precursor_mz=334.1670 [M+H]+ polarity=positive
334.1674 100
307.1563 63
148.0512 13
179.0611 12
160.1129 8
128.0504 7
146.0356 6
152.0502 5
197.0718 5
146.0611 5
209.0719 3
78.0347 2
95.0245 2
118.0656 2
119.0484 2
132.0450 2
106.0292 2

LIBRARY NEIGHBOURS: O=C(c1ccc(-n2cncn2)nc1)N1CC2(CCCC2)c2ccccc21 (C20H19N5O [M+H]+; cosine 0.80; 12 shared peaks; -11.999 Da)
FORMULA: C19H19N5O
RDBE: 13
GROUPS: amide, benzene ring, pyridine
SMILES: CC1CCCN(C(=O)c2ccc(-n3cncn3)nc2)c2ccccc21
INSTRUMENT: Bruker timsTOF Pro 2
COLLISION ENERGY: stepped 20/40/60 eV
CCS: 187.9
